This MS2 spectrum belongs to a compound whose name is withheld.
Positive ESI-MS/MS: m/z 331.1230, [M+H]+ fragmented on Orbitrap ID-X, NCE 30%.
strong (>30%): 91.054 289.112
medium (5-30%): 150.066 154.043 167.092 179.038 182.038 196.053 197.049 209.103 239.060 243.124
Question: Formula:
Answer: C16H18N4O2S
Question: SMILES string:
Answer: CC(=O)Nc1c2c(nn1CC(=O)NCc1ccccc1)CSC2
